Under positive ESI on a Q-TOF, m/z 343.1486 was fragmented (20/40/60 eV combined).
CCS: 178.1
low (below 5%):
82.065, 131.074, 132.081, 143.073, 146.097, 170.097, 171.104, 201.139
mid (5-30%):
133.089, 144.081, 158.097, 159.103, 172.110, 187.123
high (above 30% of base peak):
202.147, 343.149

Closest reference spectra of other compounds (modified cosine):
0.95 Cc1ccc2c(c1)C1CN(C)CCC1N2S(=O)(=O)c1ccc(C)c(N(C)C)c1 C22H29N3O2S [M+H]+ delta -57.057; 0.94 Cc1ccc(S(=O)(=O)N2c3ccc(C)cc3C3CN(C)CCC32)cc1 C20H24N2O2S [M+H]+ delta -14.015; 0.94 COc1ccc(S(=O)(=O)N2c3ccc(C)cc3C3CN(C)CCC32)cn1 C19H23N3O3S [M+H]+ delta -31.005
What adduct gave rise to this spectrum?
[M+H]+
If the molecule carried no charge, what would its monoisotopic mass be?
342.1402
Possible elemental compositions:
C12H22N8S2 (+1.3 ppm), C19H19F5 (+1.8 ppm), C19H22N2O2S (+3.3 ppm), C16H23F5S (-8.0 ppm); 63 CHNOPSFCl formulas within 10 ppm
Neutral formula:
C19H22N2O2S
What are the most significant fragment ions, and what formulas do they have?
202.147 C13H18N2+; 158.097 C11H12N+; 144.081 C10H10N+
Neutral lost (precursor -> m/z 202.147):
C6H5O2S
Structural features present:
tertiary amine; aniline nitrogen; sulfonamide; benzene ring; piperidine
Structure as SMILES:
Cc1ccc2c(c1)C1CN(C)CCC1N2S(=O)(=O)c1ccccc1
